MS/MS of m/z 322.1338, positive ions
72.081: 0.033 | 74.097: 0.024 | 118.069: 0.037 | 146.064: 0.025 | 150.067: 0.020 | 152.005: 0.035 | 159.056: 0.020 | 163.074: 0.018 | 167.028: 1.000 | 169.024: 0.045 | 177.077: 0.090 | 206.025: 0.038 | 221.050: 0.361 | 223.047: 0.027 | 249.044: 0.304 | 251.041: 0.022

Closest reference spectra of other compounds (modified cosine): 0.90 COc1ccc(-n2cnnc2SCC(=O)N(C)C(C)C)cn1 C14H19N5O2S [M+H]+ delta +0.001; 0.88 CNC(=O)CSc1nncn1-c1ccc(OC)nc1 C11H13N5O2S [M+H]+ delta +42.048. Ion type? [M+H]+. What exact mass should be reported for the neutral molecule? 321.1259. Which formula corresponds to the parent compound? C14H19N5O2S. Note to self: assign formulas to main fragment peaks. 249.044 C10H9N4O2S+, 221.050 C9H9N4OS+, 177.077 C8H9N4O+. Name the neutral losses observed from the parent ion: C4H11N (diethylamine) to 249.044. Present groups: amide, methoxy, thioether, pyridine. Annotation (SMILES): CCN(CC)C(=O)CSc1nncn1-c1ccc(OC)nc1. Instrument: Bruker timsTOF Pro 2. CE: 40 eV. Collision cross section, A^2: 176.2.
